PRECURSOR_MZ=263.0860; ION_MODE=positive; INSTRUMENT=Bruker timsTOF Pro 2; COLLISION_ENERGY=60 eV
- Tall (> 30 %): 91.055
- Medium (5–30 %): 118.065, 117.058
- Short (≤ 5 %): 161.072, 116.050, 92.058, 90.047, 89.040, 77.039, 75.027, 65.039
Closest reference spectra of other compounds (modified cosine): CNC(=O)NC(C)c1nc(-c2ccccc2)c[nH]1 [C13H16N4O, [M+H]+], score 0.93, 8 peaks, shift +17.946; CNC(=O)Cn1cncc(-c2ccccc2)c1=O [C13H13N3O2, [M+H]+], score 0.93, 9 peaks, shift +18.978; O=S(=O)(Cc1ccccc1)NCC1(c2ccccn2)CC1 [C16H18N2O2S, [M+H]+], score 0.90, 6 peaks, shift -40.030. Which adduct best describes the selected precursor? [M+H]+. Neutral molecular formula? C13H14N2O2S. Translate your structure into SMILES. CSCCC(=O)Nc1nc(-c2ccccc2)co1.
